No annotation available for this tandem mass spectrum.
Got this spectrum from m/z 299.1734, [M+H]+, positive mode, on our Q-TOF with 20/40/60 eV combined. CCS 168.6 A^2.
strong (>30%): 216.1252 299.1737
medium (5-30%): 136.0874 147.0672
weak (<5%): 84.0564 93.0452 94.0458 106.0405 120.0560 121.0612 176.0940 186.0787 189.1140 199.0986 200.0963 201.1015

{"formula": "C14H18N8", "smiles": "Cc1nc(N2CCCC2c2nncn2C)c2cnn(C)c2n1"}
